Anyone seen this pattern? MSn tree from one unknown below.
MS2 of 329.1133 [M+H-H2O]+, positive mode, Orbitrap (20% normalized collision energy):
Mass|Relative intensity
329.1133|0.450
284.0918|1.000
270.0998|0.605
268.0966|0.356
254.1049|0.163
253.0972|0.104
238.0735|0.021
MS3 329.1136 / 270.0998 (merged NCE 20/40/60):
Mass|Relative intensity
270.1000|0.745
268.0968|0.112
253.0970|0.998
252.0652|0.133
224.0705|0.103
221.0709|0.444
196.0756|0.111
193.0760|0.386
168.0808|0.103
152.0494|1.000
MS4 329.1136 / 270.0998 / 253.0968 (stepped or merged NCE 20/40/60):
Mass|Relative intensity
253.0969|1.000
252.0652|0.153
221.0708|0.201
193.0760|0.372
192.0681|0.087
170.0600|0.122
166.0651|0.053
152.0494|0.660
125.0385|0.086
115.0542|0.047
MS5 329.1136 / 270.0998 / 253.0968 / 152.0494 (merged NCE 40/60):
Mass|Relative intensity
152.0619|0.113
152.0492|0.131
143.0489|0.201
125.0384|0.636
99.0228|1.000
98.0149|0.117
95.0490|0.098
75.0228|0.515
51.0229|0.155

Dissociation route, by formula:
C17H17N2O5+, minus C2H3O2 gives C15H14N2O3+, minus HO gives C15H13N2O2+
Formula	C17H18N2O6
Smiles	COC(=O)C1=C(C)NC(C)=C(C(=O)OC)C1c1ccccc1[N+](=O)[O-]
Name	nifedipine
